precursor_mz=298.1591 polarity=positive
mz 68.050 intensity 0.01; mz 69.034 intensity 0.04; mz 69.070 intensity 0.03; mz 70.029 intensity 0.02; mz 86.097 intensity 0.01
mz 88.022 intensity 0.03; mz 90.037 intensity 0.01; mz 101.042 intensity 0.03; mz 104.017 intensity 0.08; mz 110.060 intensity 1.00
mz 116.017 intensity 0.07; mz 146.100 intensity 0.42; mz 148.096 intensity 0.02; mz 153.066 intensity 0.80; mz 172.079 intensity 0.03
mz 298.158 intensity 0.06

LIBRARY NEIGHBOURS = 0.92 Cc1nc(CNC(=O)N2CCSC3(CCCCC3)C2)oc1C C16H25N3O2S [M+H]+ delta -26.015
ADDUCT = [M+H]+
CANDIDATE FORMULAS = C11H24FN3O3S (-1.4 ppm), C14H23N3O2S (+2.4 ppm), C16H21F2NO2 (-7.4 ppm); 21 CHNOPSFCl formulas within 10 ppm
FORMULA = C14H23N3O2S
GROUPS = urea; thioether
SMILES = Cc1nc(CNC(=O)N2CCSC(C(C)C)C2)oc1C
NAME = N-[(4,5-dimethyl-1,3-oxazol-2-yl)methyl]-2-(propan-2-yl)thiomorpholine-4-carboxamide
INSTRUMENT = Bruker timsTOF Pro 2
COLLISION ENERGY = stepped 20/40/60 eV
CCS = 173.8
